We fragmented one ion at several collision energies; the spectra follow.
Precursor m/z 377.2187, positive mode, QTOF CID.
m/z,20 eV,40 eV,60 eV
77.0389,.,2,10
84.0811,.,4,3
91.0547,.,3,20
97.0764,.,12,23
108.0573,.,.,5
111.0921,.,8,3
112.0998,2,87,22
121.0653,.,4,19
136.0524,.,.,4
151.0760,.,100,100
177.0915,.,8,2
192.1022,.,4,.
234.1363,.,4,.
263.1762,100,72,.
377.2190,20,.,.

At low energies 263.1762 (C15H23N2O2+) dominates the spectrum; 151.0760 (C9H11O2+) does so at high energies.
adduct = [M+H]+
formula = C19H28N4O4
name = 1-[(3,5-dimethoxyphenyl)methyl]-4-{1-[3-(methoxymethyl)-1,2,4-oxadiazol-5-yl]ethyl}piperazine
smiles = COCc1noc(C(C)N2CCN(Cc3cc(OC)cc(OC)c3)CC2)n1
